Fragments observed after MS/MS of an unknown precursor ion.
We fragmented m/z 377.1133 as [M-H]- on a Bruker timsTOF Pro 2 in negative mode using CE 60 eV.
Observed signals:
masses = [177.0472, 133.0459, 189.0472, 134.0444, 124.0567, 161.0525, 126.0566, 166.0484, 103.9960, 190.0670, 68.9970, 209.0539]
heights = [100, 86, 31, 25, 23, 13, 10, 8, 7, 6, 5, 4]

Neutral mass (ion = [M-H]-): 377.1133 + 1.0073 = 378.1206 Da.
Got 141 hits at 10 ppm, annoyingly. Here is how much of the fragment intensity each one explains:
C16H18F4N2O4 +0.8 ppm, 100%
C14H15FN8O4 +1.4 ppm, 100%
C11H16F2N8O5 -1.6 ppm, 100%
C12H17F3N8OS +2.0 ppm, 100%
C19H20F2N2O2S -2.1 ppm, 100%
Fragment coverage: C16H18F4N2O4 equals C14H15FN8O4. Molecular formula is C16H18F4N2O4 (+0.8 ppm, RDBE 7).
With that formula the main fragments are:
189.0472 C10H6FN2O-, loss of C6H11F3O3
177.0472 C9H6FN2O-, loss of C7H11F3O3
161.0525 C9H6FN2-, loss of C7H11F3O4
126.0566 C6H8NO2-, loss of C10H9F4NO2
124.0567 C7H7FN-, loss of C9H10F3NO4
Record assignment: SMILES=Cc1c(F)cc(C(=O)NCC(F)(F)F)cc1NC(=O)CC(C)(C)C(=O)O; formula=C16H18F4N2O4
